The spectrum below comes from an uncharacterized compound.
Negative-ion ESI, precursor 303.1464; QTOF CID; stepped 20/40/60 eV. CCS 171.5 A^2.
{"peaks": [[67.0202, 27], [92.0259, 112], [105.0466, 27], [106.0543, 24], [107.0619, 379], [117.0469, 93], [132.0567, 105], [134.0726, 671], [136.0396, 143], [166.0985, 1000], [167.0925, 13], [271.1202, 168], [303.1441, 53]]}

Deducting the [M-H]- adduct from the precursor gives 303.1464 + 1.0073 = 304.1537 Da.
21 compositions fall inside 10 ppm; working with C15H20N4O3 (+0.4 ppm; RDBE 8).
Reading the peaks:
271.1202 C14H15N4O2-, loss of methanol (CH4O)
166.0985 C8H12N3O-, loss of C7H7NO2
136.0396 C7H6NO2-, loss of C8H13N3O
134.0726 C7H8N3-, loss of C8H11NO3
107.0619 C6H7N2-, loss of C9H12N2O3
Here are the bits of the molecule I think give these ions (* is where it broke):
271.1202 *C1CC(c2ncc[nH]2)N(C(=O)Cc2c(C)noc2C)C1
166.0985 *N1CC(OC)CC1c1ncc[nH]1
136.0396 *C(=O)Cc1c(C)noc1C
134.0726 *C1CC(c2ncc[nH]2)N(*)C1
Here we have 2-(3,5-dimethyl-1,2-oxazol-4-yl)-1-[(4R)-2-(1H-imidazol-2-yl)-4-methoxypyrrolidin-1-yl]ethan-1-one, C15H20N4O3, whose SMILES is [nH]1ccnc1C1CC(OC)CN1C(=O)Cc1c(C)noc1C.
